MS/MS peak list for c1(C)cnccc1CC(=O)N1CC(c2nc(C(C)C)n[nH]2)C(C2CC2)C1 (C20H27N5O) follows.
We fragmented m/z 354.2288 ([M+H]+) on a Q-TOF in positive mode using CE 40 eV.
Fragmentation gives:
	106.065|4 C7H8N+
	112.087|6 C5H10N3+
	134.061|100 C8H8NO+
	138.103|5 C7H12N3+
	190.135|9 C11H16N3+
	192.151|37 C11H18N3+
	204.151|7 C12H18N3+
	221.177|33 C12H21N4+
CCS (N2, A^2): 200.2
